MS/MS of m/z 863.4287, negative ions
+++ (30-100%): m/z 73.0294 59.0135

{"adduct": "[M-H]-", "formula": "C41H68O19", "rdbe": "8", "class": "Terpene glycosides", "smiles": "C=CC(C)(O)CCC=C(C)CCC=C(C)COC1OC(C)C(OC2OC(C)C(OC3OC(C)C(OC4OC(C)C(OC(C)=O)C(O)C4O)C(O)C3O)C(O)C2O)C(O)C1O", "instrument": "Orbitrap ID-X", "collision_energy": "NCE 60"}
